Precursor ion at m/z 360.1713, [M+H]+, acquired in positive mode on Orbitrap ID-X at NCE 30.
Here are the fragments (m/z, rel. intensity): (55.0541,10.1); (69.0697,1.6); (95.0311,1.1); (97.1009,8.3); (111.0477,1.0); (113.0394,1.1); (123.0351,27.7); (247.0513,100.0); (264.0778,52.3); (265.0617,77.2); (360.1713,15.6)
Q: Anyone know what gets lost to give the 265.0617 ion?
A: C4H14FN
Q: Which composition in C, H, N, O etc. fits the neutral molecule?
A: C19H22FN3O3
Q: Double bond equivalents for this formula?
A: 10
Q: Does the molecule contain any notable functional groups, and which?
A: amide, methoxy, benzene ring, aryl fluoride
Q: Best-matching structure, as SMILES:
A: c1(C(=O)NC2CCCCCC2)nn(-c2ccc(F)cc2)c(=O)cc1OC
